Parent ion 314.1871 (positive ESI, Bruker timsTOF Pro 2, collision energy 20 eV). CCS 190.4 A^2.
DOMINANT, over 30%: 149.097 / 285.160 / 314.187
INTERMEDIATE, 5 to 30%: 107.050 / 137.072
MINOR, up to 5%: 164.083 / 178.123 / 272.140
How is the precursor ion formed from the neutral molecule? [M+H]+
Empirical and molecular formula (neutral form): C18H23N3O2
Which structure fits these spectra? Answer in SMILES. C1CNCCc2ncn(Cc3cccc(OC(C)C)c3)c(=O)c21
